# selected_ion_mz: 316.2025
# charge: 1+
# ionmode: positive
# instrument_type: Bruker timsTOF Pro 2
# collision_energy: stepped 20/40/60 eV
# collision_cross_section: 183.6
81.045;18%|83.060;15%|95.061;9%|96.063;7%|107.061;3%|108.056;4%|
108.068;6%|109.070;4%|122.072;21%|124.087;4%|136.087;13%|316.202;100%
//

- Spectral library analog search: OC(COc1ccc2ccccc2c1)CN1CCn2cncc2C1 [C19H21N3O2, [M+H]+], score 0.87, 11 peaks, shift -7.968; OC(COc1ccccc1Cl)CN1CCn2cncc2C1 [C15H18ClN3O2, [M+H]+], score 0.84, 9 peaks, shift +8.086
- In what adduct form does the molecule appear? [M+H]+
- Which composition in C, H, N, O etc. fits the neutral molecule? C18H25N3O2
- Label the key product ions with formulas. 136.087 C7H10N3+, 124.087 C6H10N3+, 122.072 C6H8N3+, 108.068 C6H8N2+, 108.056 C5H6N3+, 95.061 C5H7N2+, 83.060 C4H7N2+, 81.045 C4H5N2+
- Candidate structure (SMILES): C(O)(COc1ccccc1C(C)C)CN1CCn2cncc2C1
- What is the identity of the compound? 1-{5H,6H,7H,8H-imidazo[1,5-a]pyrazin-7-yl}-3-[2-(propan-2-yl)phenoxy]propan-2-ol
